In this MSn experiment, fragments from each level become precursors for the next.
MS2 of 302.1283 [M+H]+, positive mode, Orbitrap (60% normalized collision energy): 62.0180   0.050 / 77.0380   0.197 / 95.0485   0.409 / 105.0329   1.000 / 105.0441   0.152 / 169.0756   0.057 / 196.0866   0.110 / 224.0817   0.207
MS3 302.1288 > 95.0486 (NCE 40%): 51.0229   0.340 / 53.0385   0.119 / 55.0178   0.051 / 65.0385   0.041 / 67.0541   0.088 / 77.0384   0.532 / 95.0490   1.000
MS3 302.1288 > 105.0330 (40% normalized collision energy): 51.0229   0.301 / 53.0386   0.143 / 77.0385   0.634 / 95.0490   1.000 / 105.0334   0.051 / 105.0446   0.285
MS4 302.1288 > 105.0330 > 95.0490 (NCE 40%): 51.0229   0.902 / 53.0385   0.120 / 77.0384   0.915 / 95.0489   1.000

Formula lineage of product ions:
C19H16N3O+ -(C12H11N3)-> C7H5O+
Assigned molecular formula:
C19H15N3O
Candidate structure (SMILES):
Cc1c(C#N)c(N)c(C(=O)c2ccccc2)n1-c1ccccc1
